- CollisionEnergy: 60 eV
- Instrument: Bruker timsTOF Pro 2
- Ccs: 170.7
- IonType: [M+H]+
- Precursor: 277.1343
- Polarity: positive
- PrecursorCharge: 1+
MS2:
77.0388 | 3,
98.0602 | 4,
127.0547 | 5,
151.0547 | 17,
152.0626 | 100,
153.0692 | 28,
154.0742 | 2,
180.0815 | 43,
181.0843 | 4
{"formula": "C18H16N2O", "smiles": "CCc1cc(=O)[nH]c(-c2ccc(-c3ccccc3)cc2)n1", "name": "2-{[1,1'-biphenyl]-4-yl}-6-ethyl-3,4-dihydropyrimidin-4-one"}
